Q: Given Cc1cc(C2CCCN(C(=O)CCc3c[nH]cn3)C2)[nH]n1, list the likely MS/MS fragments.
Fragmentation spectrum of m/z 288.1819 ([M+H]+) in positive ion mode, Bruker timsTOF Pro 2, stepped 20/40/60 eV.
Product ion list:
mz: [81.0455,95.0607,97.0766,123.0557,137.1077,166.1344,288.1828]
intensity: [333,227,103,377,72,1000,160]
